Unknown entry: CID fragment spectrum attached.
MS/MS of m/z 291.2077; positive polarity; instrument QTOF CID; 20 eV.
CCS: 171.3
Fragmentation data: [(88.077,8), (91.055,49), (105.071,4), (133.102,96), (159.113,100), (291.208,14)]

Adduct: [M+H]+. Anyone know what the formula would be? C17H26N2O2. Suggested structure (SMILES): CC(C)C(c1ccccc1)N(C)CC(=O)N1CCOCC1.
